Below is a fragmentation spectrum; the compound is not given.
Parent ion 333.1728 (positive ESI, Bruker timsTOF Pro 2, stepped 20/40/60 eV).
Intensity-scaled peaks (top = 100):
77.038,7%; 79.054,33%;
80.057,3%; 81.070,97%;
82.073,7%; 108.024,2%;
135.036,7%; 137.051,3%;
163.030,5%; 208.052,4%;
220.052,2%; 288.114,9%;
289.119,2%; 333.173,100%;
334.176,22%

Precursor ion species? [M+H]+
Theoretical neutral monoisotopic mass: 332.1649
Formula, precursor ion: C17H22FN4O2+
Which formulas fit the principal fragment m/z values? 288.114 C15H15FN3O2+; 81.070 C6H9+; 79.054 C6H7+
m/z 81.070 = C6H9+
What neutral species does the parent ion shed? C2H7N (dimethylamine or ethylamine) to 288.114
Which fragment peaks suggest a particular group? 77.038 = phenyl
Which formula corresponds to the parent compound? C17H21FN4O2
In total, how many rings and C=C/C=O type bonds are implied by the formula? 9
What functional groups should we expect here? amide; tertiary amine; nitrile; benzene ring; aryl fluoride
Deduced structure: C1CCC(CNC(=O)C(=O)Nc2ccc(F)c(C#N)c2)(N(C)C)C1
